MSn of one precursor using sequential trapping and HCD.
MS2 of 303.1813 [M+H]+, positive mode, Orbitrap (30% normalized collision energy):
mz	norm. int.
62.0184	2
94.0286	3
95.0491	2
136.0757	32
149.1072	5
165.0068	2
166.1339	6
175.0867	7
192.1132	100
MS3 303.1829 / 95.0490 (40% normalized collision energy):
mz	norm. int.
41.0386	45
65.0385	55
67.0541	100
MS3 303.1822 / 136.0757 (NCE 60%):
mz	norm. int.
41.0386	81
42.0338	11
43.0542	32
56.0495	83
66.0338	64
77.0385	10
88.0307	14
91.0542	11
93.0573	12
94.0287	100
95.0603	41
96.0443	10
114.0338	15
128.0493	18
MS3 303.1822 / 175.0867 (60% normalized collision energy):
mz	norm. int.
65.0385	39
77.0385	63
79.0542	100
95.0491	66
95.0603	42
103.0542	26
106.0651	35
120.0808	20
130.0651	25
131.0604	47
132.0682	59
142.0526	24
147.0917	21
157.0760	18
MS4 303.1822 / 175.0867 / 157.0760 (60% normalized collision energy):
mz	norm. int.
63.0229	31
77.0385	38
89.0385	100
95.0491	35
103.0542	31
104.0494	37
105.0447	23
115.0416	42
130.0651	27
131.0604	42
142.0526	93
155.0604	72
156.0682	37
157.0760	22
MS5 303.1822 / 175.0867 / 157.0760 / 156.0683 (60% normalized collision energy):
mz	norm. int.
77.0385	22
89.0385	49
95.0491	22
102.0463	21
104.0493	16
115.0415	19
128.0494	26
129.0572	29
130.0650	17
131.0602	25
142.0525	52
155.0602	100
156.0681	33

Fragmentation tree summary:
C16H23N4O2+, minus C10H16N4O gives C6H7O+
C16H23N4O2+, minus C8H13N3O gives C8H10NO+
C16H23N4O2+, minus C6H12N2O gives C10H11N2O+, minus H2O gives C10H9N2+, minus H gives C10H8N2+
{"formula": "C16H22N4O2", "smiles": "c1c(C2CCCN(C(=O)NCCc3ccco3)C2)n[nH]c1C"}
